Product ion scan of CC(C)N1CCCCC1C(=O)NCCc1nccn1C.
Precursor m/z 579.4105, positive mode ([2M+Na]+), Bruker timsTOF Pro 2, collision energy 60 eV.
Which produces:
mz:126.1294 int:12
mz:176.0775 int:5
mz:177.0755 int:11
mz:301.1994 int:100
